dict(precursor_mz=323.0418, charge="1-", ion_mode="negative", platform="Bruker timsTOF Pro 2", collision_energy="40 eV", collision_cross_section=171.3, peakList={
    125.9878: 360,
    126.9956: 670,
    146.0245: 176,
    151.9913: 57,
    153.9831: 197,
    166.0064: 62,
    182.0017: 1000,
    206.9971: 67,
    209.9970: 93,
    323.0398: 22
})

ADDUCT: [M-H]-
FORMULA: C12H12ClF3N2O3
SMILES: c1c(C(=O)NCC(=O)N(C)CC(F)(F)F)ccc(O)c1Cl
